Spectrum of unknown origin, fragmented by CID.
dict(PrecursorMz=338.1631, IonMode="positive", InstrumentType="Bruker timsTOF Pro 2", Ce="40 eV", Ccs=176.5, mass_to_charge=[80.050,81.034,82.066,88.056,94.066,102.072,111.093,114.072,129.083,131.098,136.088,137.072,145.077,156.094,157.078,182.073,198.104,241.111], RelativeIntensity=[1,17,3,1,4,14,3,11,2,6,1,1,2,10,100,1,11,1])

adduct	[M+H]+
neutral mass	337.1550
precursor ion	C15H21FN5O3+
formula	C15H20FN5O3
rdbe	8
groups	tertiary amine, urea, pyrrolidine, furan
smiles	Cc1nc(CN2CC(F)CC2CNC(=O)NCc2ccco2)no1
